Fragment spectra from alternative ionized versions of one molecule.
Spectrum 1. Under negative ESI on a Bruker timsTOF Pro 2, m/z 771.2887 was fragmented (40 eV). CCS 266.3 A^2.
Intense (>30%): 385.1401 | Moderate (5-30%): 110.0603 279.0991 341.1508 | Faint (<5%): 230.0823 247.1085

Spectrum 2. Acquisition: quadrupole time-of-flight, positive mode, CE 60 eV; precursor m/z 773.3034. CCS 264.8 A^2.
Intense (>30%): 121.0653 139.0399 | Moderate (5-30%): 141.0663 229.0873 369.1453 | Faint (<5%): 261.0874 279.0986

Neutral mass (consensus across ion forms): 386.1480 from 771.2887 as [2M-H]-; 386.1481 from 773.3034 as [2M+H]+
1. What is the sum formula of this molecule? C20H22N2O6
2. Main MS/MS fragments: from the [2M+H]+ precursor, 369.1453 C20H21N2O5+; 279.0986 C13H15N2O5+; 141.0663 C6H9N2O2+; 139.0399 C7H7O3+; 121.0653 C8H9O+
3. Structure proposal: OC(=O)c1cc(CNC(=O)C2CC(=O)N(Cc3ccc(OC)cc3)C2)oc1C
